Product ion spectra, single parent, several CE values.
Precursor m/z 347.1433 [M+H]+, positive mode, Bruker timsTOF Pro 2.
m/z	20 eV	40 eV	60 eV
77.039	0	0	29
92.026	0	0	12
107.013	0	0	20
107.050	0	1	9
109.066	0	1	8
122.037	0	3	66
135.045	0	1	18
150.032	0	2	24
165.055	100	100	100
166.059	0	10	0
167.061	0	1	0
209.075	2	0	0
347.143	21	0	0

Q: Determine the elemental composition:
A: C18H22N2O3S
Q: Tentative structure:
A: COc1ccc(C(=O)N2CCCC(c3nc(C)cs3)C2)c(OC)c1
